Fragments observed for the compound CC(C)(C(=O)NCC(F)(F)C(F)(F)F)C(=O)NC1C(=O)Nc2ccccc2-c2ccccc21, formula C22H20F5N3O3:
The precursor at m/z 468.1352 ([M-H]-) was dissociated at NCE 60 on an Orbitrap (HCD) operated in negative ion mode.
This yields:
41.9982:19[CNO-] 86.0607:24[C4H8NO-] 88.0000:23[C3F2N-] 103.9950:13[C3F2NO-] 128.0124:100[C3H2F4N-] 131.0310:6[C6H5F2O-] 158.0418:6[C7H6F2NO-] 178.0480:11[C7H7F3NO-] 178.0659:10[C5H9F5N-] 180.0813:10[C13H10N-] 196.0761:11[C13H10NO-] 223.0869:70
